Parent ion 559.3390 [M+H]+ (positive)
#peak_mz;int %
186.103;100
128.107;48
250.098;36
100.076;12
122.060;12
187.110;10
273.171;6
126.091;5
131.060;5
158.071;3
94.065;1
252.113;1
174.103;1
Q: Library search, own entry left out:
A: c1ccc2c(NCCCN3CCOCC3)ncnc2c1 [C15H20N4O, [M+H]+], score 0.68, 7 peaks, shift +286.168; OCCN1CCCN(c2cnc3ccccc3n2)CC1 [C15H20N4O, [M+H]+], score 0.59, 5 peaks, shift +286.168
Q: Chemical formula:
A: C32H42N6O3
Q: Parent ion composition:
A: C32H43N6O3+
Q: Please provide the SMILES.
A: Cc1ccc(CCCO)c(NCc2ccc3nc(NCCCN4CCOCC4)n(Cc4nc(C)ccc4O)c3c2)c1
Q: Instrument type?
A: Orbitrap ID-X
Q: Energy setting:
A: NCE 60
